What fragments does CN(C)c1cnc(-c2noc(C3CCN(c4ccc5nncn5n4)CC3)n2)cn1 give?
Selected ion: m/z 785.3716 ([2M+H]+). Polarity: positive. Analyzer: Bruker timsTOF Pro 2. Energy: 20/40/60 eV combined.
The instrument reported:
**LARGE [above 30% of base peak]** 393.1911 [C18H21N10O+]
**MEDIUM [5-30%]** 164.0942 [C7H10N5+] 202.1075 [C10H12N5+] 230.1047 [C11H12N5O+]
**SMALL [below 5%]** 148.0636 [C6H6N5+]
Collision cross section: 264.2
